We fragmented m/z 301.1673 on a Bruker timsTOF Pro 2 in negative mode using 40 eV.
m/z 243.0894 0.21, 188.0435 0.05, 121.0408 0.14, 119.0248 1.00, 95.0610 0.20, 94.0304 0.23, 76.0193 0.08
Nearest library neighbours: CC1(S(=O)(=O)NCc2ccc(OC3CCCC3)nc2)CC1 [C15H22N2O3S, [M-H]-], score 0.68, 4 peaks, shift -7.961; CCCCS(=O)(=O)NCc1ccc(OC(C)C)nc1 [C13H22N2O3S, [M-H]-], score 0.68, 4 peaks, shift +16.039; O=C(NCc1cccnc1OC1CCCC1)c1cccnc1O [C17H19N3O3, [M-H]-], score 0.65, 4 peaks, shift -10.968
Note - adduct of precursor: [M-H]-
Formula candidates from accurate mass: C16H22N4O2 (+1.0 ppm), C14H27N2O3P (-4.5 ppm), C9H19FN10O (+6.1 ppm); 17 CHNOPSFCl formulas within 10 ppm
From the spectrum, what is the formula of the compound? C16H22N4O2
Peak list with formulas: 243.0894 C12H11N4O2-; 119.0248 C6H3N2O-; 94.0304 C5H4NO-
Proposed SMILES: Cc1cc(C(=O)NCc2ccc(OC(C)(C)C)nc2)n(C)n1
